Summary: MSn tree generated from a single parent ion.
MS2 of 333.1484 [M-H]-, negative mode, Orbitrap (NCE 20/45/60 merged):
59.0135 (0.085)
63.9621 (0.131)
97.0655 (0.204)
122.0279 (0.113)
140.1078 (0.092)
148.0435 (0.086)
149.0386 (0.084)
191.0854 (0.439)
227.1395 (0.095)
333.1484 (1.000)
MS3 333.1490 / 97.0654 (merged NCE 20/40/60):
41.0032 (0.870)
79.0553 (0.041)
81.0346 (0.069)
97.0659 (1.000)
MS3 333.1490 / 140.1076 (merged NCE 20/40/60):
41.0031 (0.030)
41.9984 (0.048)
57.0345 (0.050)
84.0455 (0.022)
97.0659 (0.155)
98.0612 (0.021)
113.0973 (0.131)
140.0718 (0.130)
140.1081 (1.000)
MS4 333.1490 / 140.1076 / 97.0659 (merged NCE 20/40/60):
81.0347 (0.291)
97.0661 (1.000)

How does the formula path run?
C14H25N2O5S-, minus C8H16N2O4S gives C6H9O-
C14H25N2O5S-, minus C6H11NO4S gives C8H14NO-, minus C2H5N gives C6H9O-
What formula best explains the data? C14H26N2O5S. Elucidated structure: CCCS(=O)(=O)N1CCN(C(=O)CC(C)(C)CC(=O)O)CC1.
